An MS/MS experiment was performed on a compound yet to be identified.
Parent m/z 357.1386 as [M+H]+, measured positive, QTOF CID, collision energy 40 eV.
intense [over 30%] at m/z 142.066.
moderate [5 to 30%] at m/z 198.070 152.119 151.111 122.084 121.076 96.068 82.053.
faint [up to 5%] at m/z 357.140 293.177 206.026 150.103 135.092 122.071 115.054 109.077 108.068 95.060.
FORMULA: C18H20N4O2S
SMILES: O=S(=O)(Cc1cccc2cccnc12)NCC1CCc2nccn2C1
